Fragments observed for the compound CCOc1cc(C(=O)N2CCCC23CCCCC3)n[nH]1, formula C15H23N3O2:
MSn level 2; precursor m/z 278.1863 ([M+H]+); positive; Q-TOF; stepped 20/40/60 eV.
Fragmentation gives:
#m/z, Intensity
111.019, 100
278.187, 83
139.051, 73
81.070, 25
156.077, 18
168.077, 15
79.054, 6
123.117, 6
67.054, 4
140.144, 3
260.176, 2
